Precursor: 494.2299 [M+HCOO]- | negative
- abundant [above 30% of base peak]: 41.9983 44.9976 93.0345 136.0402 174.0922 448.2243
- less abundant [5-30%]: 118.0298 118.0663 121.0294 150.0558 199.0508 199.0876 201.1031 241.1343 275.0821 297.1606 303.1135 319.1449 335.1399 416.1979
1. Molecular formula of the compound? C26H31N3O4
2. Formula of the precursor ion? C27H32N3O6-
3. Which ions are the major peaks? 448.2243 C26H30N3O4-, 174.0922 C11H12NO-, 136.0402 C7H6NO2-
4. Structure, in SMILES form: CCC(=O)Nc1ccc2c(c1)CN(C(=O)c1ccccc1OC)C(C(=O)N1CCCCC1)C2
5. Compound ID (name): N-[2-(2-METHOXYBENZOYL)-3-(PIPERIDINE-1-CARBONYL)-1,2,3,4-TETRAHYDROISOQUINOLIN-7-YL]PROPANAMIDE
6. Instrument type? Orbitrap ID-X, MSn scans merged into one pseudo-MS2
7. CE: merged NCE 15/20/40/60
